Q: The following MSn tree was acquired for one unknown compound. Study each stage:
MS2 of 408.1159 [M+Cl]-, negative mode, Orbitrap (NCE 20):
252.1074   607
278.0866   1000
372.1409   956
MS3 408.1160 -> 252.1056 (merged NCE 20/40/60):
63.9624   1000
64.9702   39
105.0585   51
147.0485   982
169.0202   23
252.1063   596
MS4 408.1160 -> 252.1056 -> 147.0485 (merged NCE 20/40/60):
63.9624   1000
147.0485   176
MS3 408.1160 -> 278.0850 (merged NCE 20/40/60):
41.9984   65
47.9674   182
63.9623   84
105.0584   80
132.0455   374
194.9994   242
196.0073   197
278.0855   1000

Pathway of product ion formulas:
C19H23ClN3O3S- -(C6H5ClN2O)-> C13H18NO2S- -(C7H7N)-> C6H11O2S-
C19H23ClN3O3S- -(C5H7ClN2)-> C14H16NO3S-
Formula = C19H23N3O3S
Smiles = O=C(Nc1cccnc1)Nc1cccc(CS(=O)(=O)C2CCCCC2)c1
